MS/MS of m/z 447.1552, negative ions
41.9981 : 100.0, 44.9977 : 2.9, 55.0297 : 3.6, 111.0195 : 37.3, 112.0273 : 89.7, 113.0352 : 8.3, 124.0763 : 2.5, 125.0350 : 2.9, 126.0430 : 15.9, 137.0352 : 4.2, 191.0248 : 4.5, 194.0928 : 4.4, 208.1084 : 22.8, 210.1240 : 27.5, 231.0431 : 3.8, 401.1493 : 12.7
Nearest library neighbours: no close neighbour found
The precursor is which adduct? [M+HCOO]-
Assigned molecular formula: C19H23ClN6O2
What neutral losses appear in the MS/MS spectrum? CH2O2 (formic acid from the adduct) to 401.1493
Enter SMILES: Cn1c(CN2CCC(C3(C)NC(=O)NC3=O)CC2)nnc1-c1ccc(Cl)cc1
Which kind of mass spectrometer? Orbitrap ID-X
Which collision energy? NCE 60%
